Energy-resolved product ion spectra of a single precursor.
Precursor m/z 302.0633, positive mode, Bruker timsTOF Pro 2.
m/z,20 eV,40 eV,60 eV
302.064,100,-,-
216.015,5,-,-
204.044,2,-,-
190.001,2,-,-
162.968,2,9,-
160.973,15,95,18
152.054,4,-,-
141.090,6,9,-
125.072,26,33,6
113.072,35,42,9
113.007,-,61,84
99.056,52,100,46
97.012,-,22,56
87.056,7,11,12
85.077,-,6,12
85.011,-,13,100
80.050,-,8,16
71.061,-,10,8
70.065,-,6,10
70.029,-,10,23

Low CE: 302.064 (C11H16N3O3S2+) most intense. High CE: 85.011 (C4H5S+) most intense.
ADDUCT	[M+H]+
FRAGMENTS	160.973 C5H5O2S2+; 125.072 C6H9N2O+; 113.072 C5H9N2O+; 99.056 C4H7N2O+; 97.012 C5H5S+; 87.056 C3H7N2O+; 85.077 C4H9N2+; 85.011 C4H5S+
FORMULA	C11H15N3O3S2
SMILES	Cc1ccc(S(=O)(=O)N2CC(N3CCNC3=O)C2)s1
